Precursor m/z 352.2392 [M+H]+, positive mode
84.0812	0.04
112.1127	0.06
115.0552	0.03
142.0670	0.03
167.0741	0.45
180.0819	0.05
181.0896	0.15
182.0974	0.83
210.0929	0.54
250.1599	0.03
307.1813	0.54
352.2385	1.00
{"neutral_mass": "351.2311", "formula": "C22H29N3O", "neutral_losses": "C2H7N (dimethylamine or ethylamine) to 307.1813", "smiles": "Cc1ccc2nc(C3CC3)cc(C(=O)N(C)CC3(N(C)C)CCC3)c2c1", "instrument": "Bruker timsTOF Pro 2", "collision_energy": "20/40/60 eV combined", "ccs": "194.6"}
